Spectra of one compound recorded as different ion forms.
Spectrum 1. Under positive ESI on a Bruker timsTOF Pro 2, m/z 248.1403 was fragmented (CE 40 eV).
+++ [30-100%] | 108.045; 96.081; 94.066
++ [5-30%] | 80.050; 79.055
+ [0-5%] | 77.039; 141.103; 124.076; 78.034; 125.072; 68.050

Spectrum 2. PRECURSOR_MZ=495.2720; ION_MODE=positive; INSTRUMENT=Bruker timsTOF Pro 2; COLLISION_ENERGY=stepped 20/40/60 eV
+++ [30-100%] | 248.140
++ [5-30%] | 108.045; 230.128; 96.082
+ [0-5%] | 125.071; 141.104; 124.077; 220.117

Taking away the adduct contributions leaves 247.1330 from 248.1403 as [M+H]+; 247.1324 from 495.2720 as [2M+H]+.
Anyone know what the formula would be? C13H17N3O2. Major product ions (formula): from the [2M+H]+ precursor, 248.140 C13H18N3O2+; 230.128 C13H16N3O+; 125.071 C6H9N2O+; 108.045 C6H6NO+; 96.082 C6H10N+. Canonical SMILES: O=C(NCc1ccc[nH]c1=O)C12CCC1CNC2.
